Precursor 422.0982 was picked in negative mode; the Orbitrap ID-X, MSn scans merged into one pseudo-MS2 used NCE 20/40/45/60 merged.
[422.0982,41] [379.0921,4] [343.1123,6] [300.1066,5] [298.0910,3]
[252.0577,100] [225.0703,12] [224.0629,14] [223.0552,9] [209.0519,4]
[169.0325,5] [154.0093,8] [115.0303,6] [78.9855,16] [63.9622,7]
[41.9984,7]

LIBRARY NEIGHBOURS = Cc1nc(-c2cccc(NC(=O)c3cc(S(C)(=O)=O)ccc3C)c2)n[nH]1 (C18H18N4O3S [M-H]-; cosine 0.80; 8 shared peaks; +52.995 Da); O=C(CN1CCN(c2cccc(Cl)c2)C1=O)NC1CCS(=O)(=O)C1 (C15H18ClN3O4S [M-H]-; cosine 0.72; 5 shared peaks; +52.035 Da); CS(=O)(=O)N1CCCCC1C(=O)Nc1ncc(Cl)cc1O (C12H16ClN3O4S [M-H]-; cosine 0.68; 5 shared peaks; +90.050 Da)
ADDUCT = [M-H]-
CANDIDATE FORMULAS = C22H18FN3O3S (+0.4 ppm), C15H18FN9OS2 (-1.2 ppm), C14H22N3O10P (+2.8 ppm); 109 CHNOPSFCl formulas within 5 ppm
FORMULA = C22H18FN3O3S
FRAGMENTS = 252.0577 C14H7FN3O-, 224.0629 C13H7FN3-, 78.9855 CH3O2S-, 63.9622 O2S-, 41.9984 CNO-
SMILES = Cc1ccc(S(C)(=O)=O)cc1C(=O)Nc1ccc(-c2nc3c(F)cccc3[nH]2)cc1
